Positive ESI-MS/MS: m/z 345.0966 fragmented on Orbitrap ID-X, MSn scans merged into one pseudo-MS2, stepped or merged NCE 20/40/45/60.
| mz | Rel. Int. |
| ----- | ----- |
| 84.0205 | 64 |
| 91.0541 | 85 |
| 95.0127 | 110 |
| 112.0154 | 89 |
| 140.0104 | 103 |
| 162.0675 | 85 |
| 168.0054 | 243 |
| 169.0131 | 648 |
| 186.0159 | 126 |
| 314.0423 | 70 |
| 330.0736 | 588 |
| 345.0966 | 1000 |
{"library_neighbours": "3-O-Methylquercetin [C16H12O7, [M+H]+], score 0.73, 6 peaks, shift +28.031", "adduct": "[M+H]+", "formula": "C18H16O7", "fragments": "330.0736 C17H14O7+, 314.0423 C16H10O7+, 91.0541 C7H7+", "class": "Phenylpropanoids and polyketides > Flavonoids > O-methylated flavonoids", "smiles": "COc1ccc(-c2cc(=O)c3c(O)c(OC)c(O)cc3o2)cc1OC", "name": "Eupatilin"}
